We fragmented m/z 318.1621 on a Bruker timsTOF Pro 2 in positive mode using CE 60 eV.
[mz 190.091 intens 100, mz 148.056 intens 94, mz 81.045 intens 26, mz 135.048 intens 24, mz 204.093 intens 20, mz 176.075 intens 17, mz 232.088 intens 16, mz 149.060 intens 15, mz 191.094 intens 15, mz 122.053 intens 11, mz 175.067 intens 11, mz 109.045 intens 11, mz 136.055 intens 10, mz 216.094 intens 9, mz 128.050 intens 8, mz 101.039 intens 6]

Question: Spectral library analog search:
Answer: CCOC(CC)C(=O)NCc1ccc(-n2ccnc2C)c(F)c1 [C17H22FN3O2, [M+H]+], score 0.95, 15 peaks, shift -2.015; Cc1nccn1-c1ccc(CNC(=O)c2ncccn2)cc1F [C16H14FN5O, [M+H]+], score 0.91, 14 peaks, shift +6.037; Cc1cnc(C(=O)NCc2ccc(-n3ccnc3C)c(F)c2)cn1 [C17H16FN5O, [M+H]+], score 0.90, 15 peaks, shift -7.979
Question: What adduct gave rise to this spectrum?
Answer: [M+H]+
Question: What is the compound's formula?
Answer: C17H20FN3O2
Question: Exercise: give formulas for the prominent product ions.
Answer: 190.091 C11H11FN2+, 148.056 C9H7FN+, 81.045 C4H5N2+
Question: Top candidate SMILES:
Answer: Cc1nccn1-c1ccc(CNC(=O)C2OCCC2C)cc1F
